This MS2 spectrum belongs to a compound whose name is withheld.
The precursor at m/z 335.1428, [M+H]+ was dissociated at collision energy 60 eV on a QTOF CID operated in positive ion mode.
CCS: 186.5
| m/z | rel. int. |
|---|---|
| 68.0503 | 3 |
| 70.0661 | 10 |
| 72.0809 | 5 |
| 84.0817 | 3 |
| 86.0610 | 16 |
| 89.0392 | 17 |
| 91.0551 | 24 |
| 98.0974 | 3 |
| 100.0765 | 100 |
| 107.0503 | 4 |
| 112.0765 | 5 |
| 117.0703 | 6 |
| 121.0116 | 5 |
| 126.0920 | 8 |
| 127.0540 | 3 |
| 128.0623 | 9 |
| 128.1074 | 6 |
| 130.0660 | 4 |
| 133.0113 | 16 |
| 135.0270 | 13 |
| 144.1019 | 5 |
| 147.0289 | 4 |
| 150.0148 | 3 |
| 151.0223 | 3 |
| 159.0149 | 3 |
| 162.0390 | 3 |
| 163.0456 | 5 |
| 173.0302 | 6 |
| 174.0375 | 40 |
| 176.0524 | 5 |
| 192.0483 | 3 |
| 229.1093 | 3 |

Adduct [M+H]+ -> M = 335.1428 - 1.0073 = 334.1355 Da
Accurate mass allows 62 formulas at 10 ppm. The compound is C17H22N2O3S (+1.2 ppm, 8 rings plus double bonds).
Which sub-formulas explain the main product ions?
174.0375 C10H8NS+, loss of C7H15NO3
100.0765 C5H10NO+, loss of C12H13NO2S; methylene-morpholinium
91.0551 C7H7+, loss of C10H16N2O3S
89.0392 C7H5+, loss of C10H18N2O3S
86.0610 C4H8NO+, loss of C13H15NO2S
Q: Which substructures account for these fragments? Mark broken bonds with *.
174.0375 *c1ccc(-c2csc(C)n2)cc1
100.0765 *CN1CCOCC1
86.0610 *N1CCOCC1
Record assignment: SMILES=Cc1nc(-c2ccc(OCC(O)CN3CCOCC3)cc2)cs1; formula=C17H22N2O3S
